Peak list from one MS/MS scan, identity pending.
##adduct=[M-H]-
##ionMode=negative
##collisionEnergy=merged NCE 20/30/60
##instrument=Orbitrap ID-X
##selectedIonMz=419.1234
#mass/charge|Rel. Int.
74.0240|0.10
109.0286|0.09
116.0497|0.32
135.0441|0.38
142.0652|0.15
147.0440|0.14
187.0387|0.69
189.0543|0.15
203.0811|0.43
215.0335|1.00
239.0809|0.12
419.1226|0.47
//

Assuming [M-H]-, subtracting the adduct gives 419.1234 + 1.0073 = 420.1307 Da for the neutral.
Against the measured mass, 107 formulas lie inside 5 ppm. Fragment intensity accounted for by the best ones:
C16H17FN8O5 +0.2 ppm, 100%
C14H19F3N8O2S +0.7 ppm, 100%
C17H21N6O5P -1.0 ppm, 100%
C18H21ClN6O4 -1.4 ppm, 100%
C23H20N2O6 -3.5 ppm, 100%
Coverage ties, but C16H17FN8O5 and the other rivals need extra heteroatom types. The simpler C23H20N2O6 is right (-3.5 ppm; RDBE 15).
Fragment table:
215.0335 C12H7O4-, loss of C11H12N2O2
203.0811 C11H11N2O2-, loss of C12H8O4
187.0387 C11H7O3-, loss of C12H12N2O3
135.0441 C8H7O2-, loss of C15H12N2O4
116.0497 C8H6N-, loss of C15H13NO6
For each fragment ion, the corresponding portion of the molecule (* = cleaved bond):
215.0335 *C(=O)Cc1c(C)c2ccc(O)cc2oc1=O
203.0811 *NC(Cc1c[nH]c2ccccc12)C(=O)O
187.0387 *Cc1c(C)c2ccc(O)cc2oc1=O
116.0497 *c1c[nH]c2ccccc12
The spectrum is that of EiM07-20340, C23H20N2O6, SMILES Cc1c(CC(=O)NC(Cc2c[nH]c3ccccc23)C(=O)O)c(=O)oc2cc(O)ccc12.
Any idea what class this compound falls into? Organic acids and derivatives > Carboxylic acids and derivatives
